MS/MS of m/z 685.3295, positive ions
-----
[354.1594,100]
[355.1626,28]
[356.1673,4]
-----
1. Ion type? [2M+Na]+
2. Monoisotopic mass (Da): 331.1696
3. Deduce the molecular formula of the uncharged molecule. C18H22FN3O2
4. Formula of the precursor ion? C36H44F2N6NaO4+
5. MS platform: Bruker timsTOF Pro 2
6. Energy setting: stepped 20/40/60 eV
7. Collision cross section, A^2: 269.9
